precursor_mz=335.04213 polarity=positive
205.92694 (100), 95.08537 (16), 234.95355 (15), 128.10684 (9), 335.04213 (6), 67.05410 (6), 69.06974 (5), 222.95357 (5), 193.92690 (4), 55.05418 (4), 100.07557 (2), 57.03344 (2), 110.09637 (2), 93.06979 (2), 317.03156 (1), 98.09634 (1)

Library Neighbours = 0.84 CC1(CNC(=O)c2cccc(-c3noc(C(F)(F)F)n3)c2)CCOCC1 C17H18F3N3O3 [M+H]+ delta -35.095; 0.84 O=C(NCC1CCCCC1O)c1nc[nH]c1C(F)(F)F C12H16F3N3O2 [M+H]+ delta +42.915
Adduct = [M+H]+
Neutral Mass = 334.0351
Formula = C12H19BrN2O2S
Rdbe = 4
Groups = alcohol; methoxy; secondary amine; aryl bromide
Smiles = COc1nsc(CNCC(CO)CC2CC2)c1Br
Instrument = Orbitrap ID-X
Collision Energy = NCE 30%
